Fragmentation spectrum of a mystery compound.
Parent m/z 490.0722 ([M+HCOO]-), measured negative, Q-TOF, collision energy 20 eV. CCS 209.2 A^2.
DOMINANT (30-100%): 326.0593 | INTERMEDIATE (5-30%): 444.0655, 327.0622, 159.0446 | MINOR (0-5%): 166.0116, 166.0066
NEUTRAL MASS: 445.0751
PRECURSOR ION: C23H21ClNO7S-
FORMULA: C22H20ClNO5S
RDBE: 13
SMILES: Cc1ccc2c(=O)cc(C(=O)N(Cc3ccccc3Cl)C3CCS(=O)(=O)C3)oc2c1
